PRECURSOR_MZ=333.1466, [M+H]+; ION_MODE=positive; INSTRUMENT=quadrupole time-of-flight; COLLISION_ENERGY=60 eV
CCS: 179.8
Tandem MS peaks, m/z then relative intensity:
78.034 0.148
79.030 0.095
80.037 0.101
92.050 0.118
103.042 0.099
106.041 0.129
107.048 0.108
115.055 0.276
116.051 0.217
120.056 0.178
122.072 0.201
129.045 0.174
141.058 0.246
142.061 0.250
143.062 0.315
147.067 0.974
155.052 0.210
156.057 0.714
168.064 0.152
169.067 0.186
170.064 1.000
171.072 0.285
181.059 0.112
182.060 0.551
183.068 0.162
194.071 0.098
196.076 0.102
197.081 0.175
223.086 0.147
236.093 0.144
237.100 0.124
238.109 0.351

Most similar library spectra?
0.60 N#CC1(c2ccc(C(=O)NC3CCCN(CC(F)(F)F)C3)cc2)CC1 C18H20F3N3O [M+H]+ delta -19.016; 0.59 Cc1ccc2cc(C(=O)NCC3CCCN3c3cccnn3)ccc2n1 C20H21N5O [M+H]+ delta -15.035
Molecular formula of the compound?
C18H16N6O
Annotate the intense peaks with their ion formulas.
238.109 C13H12N5+; 147.067 C7H7N4+; 141.058 C10H7N+
Translate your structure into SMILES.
Cc1nc(Nc2cccc(Oc3ccccn3)c2)c2cnn(C)c2n1
Name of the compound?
1,6-dimethyl-N-[3-(pyridin-2-yloxy)phenyl]-1H-pyrazolo[3,4-d]pyrimidin-4-amine
